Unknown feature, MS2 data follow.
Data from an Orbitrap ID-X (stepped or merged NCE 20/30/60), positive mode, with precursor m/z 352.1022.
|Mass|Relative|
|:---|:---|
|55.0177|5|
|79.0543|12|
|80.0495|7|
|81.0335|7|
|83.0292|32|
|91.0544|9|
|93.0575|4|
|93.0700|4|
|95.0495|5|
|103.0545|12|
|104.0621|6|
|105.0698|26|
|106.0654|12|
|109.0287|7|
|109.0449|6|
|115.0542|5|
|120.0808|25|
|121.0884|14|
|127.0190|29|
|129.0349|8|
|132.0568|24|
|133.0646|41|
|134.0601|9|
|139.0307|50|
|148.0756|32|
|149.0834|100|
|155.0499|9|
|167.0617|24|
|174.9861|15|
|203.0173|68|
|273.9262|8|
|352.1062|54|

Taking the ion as [M+H-H2O]+, the neutral mass is 352.1022 + 17.0033 = 369.1055 Da.
Of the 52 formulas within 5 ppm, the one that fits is C17H20FNO5S (+2.3 ppm, RDBE 8).
Fragment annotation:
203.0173 C8H8FO3S+, loss of C9H11NO
149.0834 C9H11NO+, loss of C8H8FO3S
148.0756 C9H10NO+, loss of C8H9FO3S
133.0646 C9H9O+, loss of C8H10FNO3S
83.0292 C5H4F+, loss of C12H15NO4S
The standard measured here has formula C17H20FNO5S and structure CCOc1ccc(S(=O)(=O)NCC(O)(c2ccco2)C2CC2)cc1F.
